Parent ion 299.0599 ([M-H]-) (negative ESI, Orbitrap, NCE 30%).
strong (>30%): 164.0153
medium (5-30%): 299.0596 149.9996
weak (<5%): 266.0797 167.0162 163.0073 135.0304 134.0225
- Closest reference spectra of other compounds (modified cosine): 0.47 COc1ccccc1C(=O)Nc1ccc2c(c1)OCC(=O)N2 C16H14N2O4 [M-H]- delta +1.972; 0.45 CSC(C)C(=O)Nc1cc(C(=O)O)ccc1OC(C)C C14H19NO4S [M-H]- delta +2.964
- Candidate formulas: C9H13ClN8S (-0.2 ppm), C12H14FN2O4P (-1.2 ppm), C14H12N4O2S (-3.1 ppm), C14H9FN4O3 (+4.4 ppm); 25 CHNOPSFCl formulas within 5 ppm
- Suggest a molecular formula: C14H12N4O2S
- Proper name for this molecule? 1-(4-methoxyphenyl)-2-(7H-purin-6-ylsulfanyl)ethanone
- Inferred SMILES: COc1ccc(C(=O)CSc2ncnc3nc[nH]c23)cc1
